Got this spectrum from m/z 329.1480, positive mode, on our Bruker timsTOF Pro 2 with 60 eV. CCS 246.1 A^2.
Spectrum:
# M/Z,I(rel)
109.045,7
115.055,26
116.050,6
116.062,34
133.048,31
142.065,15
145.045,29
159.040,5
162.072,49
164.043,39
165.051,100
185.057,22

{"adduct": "[M+H]+", "fragments": "185.057 C10H8F3+; 165.051 C10H7F2+; 164.043 C10H6F2+; 162.072 C10H9FN+; 145.045 C10H6F+; 142.065 C10H8N+; 116.062 C9H8+; 115.055 C9H7+", "formula": "C16H19F3N2O2", "name": "N-[({2-[2-(trifluoromethyl)phenyl]cyclopropyl}carbamoyl)methyl]butanamide", "smiles": "CCCC(=O)NCC(=O)NC1CC1c1ccccc1C(F)(F)F"}
